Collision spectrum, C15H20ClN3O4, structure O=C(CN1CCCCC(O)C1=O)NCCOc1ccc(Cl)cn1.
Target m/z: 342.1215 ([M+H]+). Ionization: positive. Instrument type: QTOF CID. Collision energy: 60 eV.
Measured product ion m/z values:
67.0553 | 7
70.0661 | 26
85.0656 | 45
86.0970 | 4
96.0814 | 44
114.0920 | 100
142.0866 | 5
